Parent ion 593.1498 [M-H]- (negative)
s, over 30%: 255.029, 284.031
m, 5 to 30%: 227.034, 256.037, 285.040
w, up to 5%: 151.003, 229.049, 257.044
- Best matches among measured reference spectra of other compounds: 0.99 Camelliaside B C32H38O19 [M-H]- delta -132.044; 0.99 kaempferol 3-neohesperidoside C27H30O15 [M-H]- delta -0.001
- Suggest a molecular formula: C27H30O15
- Rings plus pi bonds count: 13
- Compound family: Phenylpropanoids and polyketides / Flavonoids
- Pathway/superclass/class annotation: Shikimates and Phenylpropanoids / Flavonoids / Flavonols
- Annotation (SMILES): CC1OC(Oc2c(-c3ccc(O)cc3)oc3cc(O)cc(O)c3c2=O)C(OC2OC(CO)C(O)C(O)C2O)C(O)C1O
- Compound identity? Kaempferol-3-O-glucosyl(1-2)rhamnoside
- Which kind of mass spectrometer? Orbitrap ID-X
- CE: 60% (normalized)
